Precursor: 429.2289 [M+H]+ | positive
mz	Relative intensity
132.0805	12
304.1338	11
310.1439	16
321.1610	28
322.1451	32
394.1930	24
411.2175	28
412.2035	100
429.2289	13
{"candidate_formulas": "C13H27F3N10O3 (-0.8 ppm), C26H28N4O2 (+0.9 ppm), C22H33FO7 (+1.4 ppm), C16H34F2N6OS2 (+3.0 ppm), C23H34F2O3S (+4.6 ppm); 56 CHNOPSFCl formulas within 5 ppm", "formula": "C26H28N4O2", "smiles": "c1cc(NC(=O)CCCc2ccc(C(=O)Nc3ccccc3N)cc2)ccc1C1CC1N", "name": "CORIN", "instrument": "Orbitrap ID-X", "collision_energy": "NCE 15%"}
